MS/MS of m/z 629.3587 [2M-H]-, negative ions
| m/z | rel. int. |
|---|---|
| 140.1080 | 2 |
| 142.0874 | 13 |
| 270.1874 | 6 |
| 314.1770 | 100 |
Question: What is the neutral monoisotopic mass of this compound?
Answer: 315.1834
Question: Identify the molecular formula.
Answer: C19H25NO3
Question: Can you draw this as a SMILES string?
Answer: CC1CN(C(=O)CC2CCc3ccccc3C2)CCC1C(=O)O
Question: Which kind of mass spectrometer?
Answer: Bruker timsTOF Pro 2
Question: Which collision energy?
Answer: 20/40/60 eV combined
Question: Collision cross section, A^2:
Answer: 266.4
